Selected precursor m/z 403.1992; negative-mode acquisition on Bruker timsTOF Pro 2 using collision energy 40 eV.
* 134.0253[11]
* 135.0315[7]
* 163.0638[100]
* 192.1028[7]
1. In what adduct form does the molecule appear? [M+HCOO]-
2. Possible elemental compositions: C19H26N4O3 (+1.4 ppm), C16H33ClF2N2S (-3.1 ppm), C15H22N10O (+8.9 ppm); 45 CHNOPSFCl formulas within 10 ppm
3. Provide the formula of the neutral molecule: C19H26N4O3
4. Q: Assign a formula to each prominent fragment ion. 192.1028 C11H14NO2-, 163.0638 C7H7N4O-
5. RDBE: 9
6. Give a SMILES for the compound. Cc1nn(C)c(C)c1CNC(=O)NC1CCOc2ccc(OCC)cc21
7. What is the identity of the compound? 1-(6-ethoxy-3,4-dihydro-2H-1-benzopyran-4-yl)-3-[(1,3,5-trimethyl-1H-pyrazol-4-yl)methyl]urea
